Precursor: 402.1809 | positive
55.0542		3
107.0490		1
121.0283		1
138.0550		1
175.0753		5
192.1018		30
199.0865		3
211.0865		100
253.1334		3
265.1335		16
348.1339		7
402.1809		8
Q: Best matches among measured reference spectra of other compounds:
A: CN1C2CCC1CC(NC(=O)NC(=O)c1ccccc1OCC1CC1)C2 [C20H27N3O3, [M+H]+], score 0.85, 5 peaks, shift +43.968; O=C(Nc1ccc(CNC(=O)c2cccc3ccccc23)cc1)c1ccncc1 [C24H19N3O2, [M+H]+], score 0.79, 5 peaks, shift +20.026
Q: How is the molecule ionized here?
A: [M+H]+
Q: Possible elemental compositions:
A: C24H23N3O3 (-0.8 ppm), C17H28F4NO3P (-1.7 ppm), C19H23F4N3O2 (+2.5 ppm), C11H28ClN9O3S (+3.0 ppm); 52 CHNOPSFCl formulas within 5 ppm
Q: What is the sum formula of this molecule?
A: C24H23N3O3
Q: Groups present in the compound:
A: amide, benzene ring, pyridine
Q: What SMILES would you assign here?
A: C1CC1COc1ccccc1C(=O)NCc1ccc(NC(=O)c2ccncc2)cc1
Q: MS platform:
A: Orbitrap ID-X
Q: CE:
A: 15% (normalized)
